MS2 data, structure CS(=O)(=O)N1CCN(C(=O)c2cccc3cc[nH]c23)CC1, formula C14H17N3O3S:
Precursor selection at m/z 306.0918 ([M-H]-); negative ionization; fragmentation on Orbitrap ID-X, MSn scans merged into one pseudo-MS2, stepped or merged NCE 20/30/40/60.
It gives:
41.9983 = 150 = CNO-, 63.9623 = 103 = O2S-, 78.9732 = 156 = HNO2S-, 93.9965 = 186 = CH4NO2S-, 114.0349 = 52 = C8H4N-, 115.0428 = 47 = C8H5N-, 116.0505 = 693 = C8H6N-, 141.0458 = 281 = C9H5N2-, 159.0563 = 514 = C9H7N2O-, 185.0717 = 943 = C11H9N2O-, 228.1138 = 1000 = C13H14N3O-, 306.0911 = 471 = C14H16N3O3S-
